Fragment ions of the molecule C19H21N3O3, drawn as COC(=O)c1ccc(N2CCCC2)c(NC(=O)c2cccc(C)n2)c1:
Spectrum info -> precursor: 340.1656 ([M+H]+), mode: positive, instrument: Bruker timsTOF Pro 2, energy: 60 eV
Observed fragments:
77.040;11(C6H5+) 79.055;10 92.051;100(C6H6N+) 94.067;14(C6H8N+) 106.066;15(C7H8N+)
107.073;10(C7H9N+) 122.061;20(C7H8NO+) 131.061;6(C8H7N2+) 156.069;7(C10H8N2+) 177.067;23(C9H9N2O2+)
202.076;14 215.082;16(C12H11N2O2+) 219.113;6(C12H15N2O2+) 221.096;8 229.098;9(C13H13N2O2+)
234.103;9(C15H12N3+) 235.111;7 280.109;5(C16H14N3O2+)
Collision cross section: 183.9
